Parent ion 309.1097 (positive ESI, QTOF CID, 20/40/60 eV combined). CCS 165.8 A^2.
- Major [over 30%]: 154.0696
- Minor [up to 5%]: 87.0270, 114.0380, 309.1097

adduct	[M+H]+
formula	C15H20N2OS2
precursor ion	C15H21N2OS2+
fragments	154.0696 C8H12NS+
smiles	Cc1nc(C(C)(C)NC(=O)CCc2ccsc2)sc1C
